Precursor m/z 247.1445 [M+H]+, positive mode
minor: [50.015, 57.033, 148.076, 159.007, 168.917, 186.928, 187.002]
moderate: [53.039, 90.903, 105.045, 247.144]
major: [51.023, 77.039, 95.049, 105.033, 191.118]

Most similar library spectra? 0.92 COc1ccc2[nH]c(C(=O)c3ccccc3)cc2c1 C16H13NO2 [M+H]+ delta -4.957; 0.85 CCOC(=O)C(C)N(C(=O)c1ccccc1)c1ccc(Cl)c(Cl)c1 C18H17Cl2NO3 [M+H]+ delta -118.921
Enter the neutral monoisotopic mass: 246.1368
State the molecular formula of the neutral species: C14H18N2O2
For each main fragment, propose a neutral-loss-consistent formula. 105.033 C7H5O+, 95.049 C6H7O+, 51.023 C4H3+
Any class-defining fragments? 105.033 = benzoyl; 77.039 = phenyl
Q: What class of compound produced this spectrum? Benzene and substituted derivatives / Benzoic acids and derivatives
SMILES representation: c1cccc(C(=O)N2CCN(C(=O)CC)CC2)c1
Identify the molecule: Sunifiram
Instrument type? Orbitrap ID-X, MSn scans merged into one pseudo-MS2
Collision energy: merged NCE 15/20/40/60
